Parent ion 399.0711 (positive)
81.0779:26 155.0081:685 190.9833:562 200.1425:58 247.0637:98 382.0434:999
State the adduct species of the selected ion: [M+NH4]+. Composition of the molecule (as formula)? C15H18Cl2FNO3S. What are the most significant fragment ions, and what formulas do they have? 382.0434 C15H19Cl2FNO3S+. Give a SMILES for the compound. CC(NC(=O)C(C)(C)S(=O)(=O)C1CC1)c1c(Cl)ccc(F)c1Cl. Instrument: Bruker timsTOF Pro 2. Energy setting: stepped 20/40/60 eV. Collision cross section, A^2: 259.5.
